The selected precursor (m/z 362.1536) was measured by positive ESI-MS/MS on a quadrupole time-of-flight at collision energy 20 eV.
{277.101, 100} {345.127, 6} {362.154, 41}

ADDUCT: [M+H]+
NEUTRAL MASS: 361.1460
CANDIDATE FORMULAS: C18H23N3O3S (+0.9 ppm), C17H28ClNO3S (-4.2 ppm), C11H26ClFN5O3P (+4.8 ppm), C10H19F4N7O3 (-6.2 ppm); 77 CHNOPSFCl formulas within 10 ppm
FORMULA: C18H23N3O3S
FRAGMENTS: 345.127 C18H21N2O3S+; 277.101 C14H17N2O2S+
GROUPS: amide, primary amine, sulfonamide, benzene ring, piperazine
SMILES: CC(C)(N)C(=O)N1CCN(S(=O)(=O)c2ccc3ccccc3c2)CC1
